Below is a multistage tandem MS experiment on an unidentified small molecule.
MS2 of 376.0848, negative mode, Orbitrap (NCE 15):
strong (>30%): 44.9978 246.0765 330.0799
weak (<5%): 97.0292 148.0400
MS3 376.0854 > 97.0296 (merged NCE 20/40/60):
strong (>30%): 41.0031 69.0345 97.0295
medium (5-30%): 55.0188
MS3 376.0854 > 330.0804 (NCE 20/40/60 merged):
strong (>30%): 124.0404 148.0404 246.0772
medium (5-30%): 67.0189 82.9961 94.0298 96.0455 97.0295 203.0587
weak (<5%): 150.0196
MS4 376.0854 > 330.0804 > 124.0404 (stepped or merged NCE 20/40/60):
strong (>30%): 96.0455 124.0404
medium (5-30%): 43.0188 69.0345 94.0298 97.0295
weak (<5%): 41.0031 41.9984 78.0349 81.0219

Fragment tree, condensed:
C18H18NO6S- -(C13H13NO4S)-> C5H5O2-
C18H18NO6S- -(CH2O2)-> C17H16NO4S- -(C11H10O2S)-> C6H6NO2-
Adduct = [M+HCOO]-
Formula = C17H17NO4S
Smiles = Cc1cc(C(=O)NCC(O)(c2ccoc2)c2cccs2)c(C)o1
